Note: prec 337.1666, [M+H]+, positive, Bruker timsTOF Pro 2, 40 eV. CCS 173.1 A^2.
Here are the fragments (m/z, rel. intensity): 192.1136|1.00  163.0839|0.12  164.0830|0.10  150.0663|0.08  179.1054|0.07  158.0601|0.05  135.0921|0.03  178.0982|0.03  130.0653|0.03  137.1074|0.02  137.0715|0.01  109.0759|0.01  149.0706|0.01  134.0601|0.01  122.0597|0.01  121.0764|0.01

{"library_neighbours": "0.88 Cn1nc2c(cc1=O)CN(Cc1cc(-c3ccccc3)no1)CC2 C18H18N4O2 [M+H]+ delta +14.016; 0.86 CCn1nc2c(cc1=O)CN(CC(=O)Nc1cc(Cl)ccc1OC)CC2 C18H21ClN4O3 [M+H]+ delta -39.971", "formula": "C19H20N4O2", "smiles": "CCn1nc2c(cc1=O)CN(Cc1cc(-c3ccccc3)no1)CC2"}
